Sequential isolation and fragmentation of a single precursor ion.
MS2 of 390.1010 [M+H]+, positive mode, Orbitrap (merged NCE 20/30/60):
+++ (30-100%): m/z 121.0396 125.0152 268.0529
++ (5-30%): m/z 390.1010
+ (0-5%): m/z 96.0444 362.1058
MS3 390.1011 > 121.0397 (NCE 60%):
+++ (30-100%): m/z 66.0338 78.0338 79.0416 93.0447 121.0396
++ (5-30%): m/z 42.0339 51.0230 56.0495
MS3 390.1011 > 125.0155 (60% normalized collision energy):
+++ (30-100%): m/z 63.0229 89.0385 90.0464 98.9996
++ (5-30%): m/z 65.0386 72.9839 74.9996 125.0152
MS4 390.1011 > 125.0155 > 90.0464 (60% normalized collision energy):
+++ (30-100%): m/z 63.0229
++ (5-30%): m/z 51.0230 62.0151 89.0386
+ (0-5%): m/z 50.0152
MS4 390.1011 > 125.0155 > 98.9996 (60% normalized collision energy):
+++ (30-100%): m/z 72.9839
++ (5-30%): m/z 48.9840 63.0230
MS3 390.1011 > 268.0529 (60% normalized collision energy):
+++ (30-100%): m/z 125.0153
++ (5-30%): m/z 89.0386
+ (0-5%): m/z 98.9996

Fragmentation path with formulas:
C22H17ClN3O2+ -(C16H12ClNO)-> C6H5N2O+
C22H17ClN3O2+ -(C15H11N3O2)-> C7H6Cl+ -(Cl)-> C7H6+
C22H17ClN3O2+ -(C15H11N3O2)-> C7H6Cl+ -(C2H2)-> C5H4Cl+
C22H17ClN3O2+ -(C6H6N2O)-> C16H11ClNO+
Give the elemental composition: C22H16ClN3O2
Best-matching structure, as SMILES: O=C(Nc1ccncc1)C(=O)c1cn(Cc2ccc(Cl)cc2)c2ccccc12
What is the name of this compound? Indibulin
